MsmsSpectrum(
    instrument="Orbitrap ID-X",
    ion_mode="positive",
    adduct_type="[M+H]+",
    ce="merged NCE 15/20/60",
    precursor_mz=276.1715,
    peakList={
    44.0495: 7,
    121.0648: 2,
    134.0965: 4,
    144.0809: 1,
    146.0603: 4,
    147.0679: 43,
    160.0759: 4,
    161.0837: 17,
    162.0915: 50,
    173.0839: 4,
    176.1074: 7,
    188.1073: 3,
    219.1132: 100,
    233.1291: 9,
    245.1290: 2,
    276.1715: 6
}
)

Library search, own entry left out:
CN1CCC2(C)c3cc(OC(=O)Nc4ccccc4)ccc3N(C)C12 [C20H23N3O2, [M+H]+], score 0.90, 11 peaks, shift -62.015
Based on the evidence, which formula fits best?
C15H21N3O2
Class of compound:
Pyrroloindoles
Please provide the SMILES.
c1cc2c(cc1OC(=O)NC)C1(C)CCN(C)C1N2C
Name:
physostigmine
In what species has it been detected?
Physostigma venenosum, Streptomyces griseofuscus and 1 more
